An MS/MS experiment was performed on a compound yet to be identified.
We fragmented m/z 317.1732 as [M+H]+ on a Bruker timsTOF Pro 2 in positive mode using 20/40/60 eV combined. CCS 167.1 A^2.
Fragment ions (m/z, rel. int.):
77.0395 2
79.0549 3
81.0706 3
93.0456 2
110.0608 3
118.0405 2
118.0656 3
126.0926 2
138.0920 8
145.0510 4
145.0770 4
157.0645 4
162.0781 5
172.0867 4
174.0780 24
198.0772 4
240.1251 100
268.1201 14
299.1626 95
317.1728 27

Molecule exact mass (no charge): 316.1648. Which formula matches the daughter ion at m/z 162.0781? C7H8N5+. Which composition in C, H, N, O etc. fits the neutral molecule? C15H20N6O2. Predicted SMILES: CNC(=O)CC1(O)CCCN(c2cncc(-n3cccn3)n2)C1. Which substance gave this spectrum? 2-{3-hydroxy-1-[6-(1H-pyrazol-1-yl)pyrazin-2-yl]piperidin-3-yl}-N-methylacetamide.
